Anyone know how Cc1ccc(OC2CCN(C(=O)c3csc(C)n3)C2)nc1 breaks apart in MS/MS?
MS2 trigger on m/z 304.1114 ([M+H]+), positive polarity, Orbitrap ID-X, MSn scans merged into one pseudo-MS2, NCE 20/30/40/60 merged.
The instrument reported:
144.0112	100%
56.9793	80%
195.0587	75%
126.0007	58%
304.1116	24%
177.0481	18%
110.0599	15%
162.0913	13%
